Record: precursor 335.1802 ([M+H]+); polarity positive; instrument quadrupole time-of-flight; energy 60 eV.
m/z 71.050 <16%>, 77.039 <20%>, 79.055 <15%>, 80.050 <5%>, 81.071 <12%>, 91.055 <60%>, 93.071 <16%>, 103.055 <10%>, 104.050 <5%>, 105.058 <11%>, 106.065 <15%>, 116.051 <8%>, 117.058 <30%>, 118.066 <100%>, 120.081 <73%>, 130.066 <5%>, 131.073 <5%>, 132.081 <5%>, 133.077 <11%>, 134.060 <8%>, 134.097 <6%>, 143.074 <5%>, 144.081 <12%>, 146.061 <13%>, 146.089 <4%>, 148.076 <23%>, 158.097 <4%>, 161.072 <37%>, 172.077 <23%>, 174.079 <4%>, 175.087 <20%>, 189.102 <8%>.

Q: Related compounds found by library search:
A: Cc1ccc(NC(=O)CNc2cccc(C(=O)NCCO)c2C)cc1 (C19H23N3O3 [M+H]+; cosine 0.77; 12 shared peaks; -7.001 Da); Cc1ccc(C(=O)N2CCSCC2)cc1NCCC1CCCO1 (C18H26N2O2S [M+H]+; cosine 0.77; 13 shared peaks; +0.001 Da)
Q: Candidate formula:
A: C18H26N2O2S
Q: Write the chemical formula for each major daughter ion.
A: 175.087 C10H11N2O+; 172.077 C11H10NO+; 161.072 C9H9N2O+; 148.076 C9H10NO+; 120.081 C8H10N+; 118.066 C8H8N+; 117.058 C8H7N+; 91.055 C7H7+
Q: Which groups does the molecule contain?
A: amide; aniline nitrogen; thioether; benzene ring
Q: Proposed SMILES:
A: Cc1c(NCCC2CCCO2)cccc1C(=O)N1CCSCC1
Q: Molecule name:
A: 2-methyl-N-[2-(oxolan-2-yl)ethyl]-3-(thiomorpholine-4-carbonyl)aniline
